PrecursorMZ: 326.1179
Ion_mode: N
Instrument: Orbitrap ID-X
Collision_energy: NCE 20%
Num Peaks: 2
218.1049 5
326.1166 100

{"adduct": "[M-H]-", "formula": "C14H21N3O4S", "rdbe": "6", "groups": "aniline nitrogen; sulfonamide; carbamate; benzene ring; piperidine", "smiles": "CN(C)S(=O)(=O)Nc1cccc(OC(=O)N2CCCCC2)c1"}
